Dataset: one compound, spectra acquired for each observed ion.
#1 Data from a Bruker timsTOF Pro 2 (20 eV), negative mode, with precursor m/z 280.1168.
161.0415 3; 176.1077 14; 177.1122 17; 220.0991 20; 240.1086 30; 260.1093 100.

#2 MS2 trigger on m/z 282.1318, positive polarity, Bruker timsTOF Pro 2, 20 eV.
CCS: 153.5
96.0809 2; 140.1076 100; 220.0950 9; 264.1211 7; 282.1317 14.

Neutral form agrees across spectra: 281.1241 from 280.1168 as [M-H]-; 281.1245 from 282.1318 as [M+H]+.
Proposed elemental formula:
C12H18F3NO3
Assigned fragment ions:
from the [M+H]+ precursor, 264.1211 C12H17F3NO2+; 220.0950 C10H13F3NO+; 140.1076 C8H14NO+
Proper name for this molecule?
3-[1-(3,3,3-trifluoro-2-methylpropanoyl)piperidin-3-yl]propanoic acid
Predicted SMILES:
CC(C(=O)N1CCCC(CCC(=O)O)C1)C(F)(F)F
